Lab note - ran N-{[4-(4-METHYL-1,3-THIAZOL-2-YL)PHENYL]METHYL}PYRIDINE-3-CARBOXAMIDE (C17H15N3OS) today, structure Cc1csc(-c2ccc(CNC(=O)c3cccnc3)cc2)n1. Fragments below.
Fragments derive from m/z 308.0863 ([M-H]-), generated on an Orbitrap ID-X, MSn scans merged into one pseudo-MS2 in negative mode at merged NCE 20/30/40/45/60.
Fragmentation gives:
70.996 12.8
174.038 4.5 [C10H8NS-]
229.044 19.4 [C12H9N2OS-]
308.086 100.0 [C17H14N3OS-]
